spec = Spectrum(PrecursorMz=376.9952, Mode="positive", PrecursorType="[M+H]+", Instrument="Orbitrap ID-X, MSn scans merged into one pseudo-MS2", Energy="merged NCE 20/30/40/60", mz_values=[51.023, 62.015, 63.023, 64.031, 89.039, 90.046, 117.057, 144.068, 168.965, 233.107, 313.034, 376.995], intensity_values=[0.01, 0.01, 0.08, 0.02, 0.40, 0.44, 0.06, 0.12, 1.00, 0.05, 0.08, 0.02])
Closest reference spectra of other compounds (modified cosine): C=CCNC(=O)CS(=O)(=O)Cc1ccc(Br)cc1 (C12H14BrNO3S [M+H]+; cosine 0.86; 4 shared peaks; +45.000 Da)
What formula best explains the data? C16H13BrN2O2S
Report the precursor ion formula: C16H14BrN2O2S+
Top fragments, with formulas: 168.965 C7H6Br+; 90.046 C7H6+; 89.039 C7H5+
SMILES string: O=S(=O)(Cc1ccc(Br)cc1)Nc1cccc2cccnc12
